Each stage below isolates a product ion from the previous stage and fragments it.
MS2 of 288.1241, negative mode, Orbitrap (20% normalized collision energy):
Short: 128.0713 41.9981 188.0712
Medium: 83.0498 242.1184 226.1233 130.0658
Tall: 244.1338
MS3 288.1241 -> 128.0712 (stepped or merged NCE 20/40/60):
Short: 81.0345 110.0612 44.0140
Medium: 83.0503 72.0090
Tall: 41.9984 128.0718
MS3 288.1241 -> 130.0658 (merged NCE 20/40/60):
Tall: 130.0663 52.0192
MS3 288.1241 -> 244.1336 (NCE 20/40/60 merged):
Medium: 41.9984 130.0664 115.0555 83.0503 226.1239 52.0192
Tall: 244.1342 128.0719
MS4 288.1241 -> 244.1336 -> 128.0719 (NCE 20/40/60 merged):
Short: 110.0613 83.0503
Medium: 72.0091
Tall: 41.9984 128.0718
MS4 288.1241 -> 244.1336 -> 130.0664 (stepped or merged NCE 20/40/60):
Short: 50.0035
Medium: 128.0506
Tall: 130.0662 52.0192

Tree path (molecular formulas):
C16H18NO4- -(C10H8O2)-> C6H10NO2-
C16H18NO4- -(C7H10O4)-> C9H8N-
C16H18NO4- -(CO2)-> C15H18NO2- -(C9H8)-> C6H10NO2-
C16H18NO4- -(CO2)-> C15H18NO2- -(C6H10O2)-> C9H8N-
1. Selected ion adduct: [M-H]-
2. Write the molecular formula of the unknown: C16H19NO4
3. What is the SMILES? O=C(NC1(C(=O)O)CCc2ccccc21)C1CCCCO1
